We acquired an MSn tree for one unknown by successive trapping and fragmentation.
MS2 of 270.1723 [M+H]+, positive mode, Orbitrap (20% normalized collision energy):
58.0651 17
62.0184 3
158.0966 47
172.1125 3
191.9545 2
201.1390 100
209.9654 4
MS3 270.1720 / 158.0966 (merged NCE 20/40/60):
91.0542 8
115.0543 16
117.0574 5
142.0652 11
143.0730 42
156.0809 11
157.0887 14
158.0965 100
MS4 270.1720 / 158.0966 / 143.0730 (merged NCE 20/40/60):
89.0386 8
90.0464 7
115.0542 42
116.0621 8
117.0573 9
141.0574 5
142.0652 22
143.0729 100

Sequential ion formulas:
C15H20N5+, minus C4H8N4 gives C11H12N+, minus CH3 gives C10H9N+
Which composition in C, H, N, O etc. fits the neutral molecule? C15H19N5
Proposed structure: c1[nH]c2ccc(Cn3cncn3)cc2c1CCN(C)C
Compound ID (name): rizatriptan
